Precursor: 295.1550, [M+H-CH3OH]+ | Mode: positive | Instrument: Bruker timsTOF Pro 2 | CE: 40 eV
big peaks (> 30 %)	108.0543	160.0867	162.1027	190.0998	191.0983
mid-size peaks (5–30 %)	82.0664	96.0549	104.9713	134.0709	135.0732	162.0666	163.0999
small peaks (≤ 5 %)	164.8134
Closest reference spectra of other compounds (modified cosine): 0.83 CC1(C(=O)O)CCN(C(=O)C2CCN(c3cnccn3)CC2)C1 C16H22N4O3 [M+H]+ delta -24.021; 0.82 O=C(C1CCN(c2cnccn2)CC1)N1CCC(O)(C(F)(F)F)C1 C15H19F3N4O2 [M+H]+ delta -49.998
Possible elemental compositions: C18H22N4O2 (-1.0 ppm), C10H23FN6O5 (+7.8 ppm), C13H28FN2O4P (-9.6 ppm); 31 CHNOPSFCl formulas within 10 ppm
Formula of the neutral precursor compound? C18H22N4O2
Assign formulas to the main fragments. 162.1027 C9H12N3+; 160.0867 C9H10N3+; 134.0709 C7H8N3+; 108.0543 C5H6N3+; 82.0664 C5H8N+
Unsaturation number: 10
SMILES: COCc1ccc(NC(=O)C2CCN(c3cnccn3)CC2)cc1
